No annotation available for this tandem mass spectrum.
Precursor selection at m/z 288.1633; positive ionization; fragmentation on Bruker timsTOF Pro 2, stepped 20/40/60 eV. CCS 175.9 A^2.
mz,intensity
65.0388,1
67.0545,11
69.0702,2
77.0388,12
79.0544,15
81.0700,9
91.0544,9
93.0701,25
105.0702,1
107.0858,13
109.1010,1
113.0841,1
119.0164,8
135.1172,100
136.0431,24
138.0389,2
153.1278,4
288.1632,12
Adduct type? [M+H]+. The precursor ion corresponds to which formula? C14H26NO3S+. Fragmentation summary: 136.0431 C4H10NO2S+; 135.1172 C10H15+; 93.0701 C7H9+. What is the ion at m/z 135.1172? C10H15+. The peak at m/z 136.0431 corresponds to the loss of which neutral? C10H16O. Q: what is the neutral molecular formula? C14H25NO3S. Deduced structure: O=C(CCCC1CCCCC1)NCC1CS(=O)(=O)C1. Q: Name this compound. 4-cyclohexyl-N-[(1,1-dioxo-1lambda6-thietan-3-yl)methyl]butanamide.
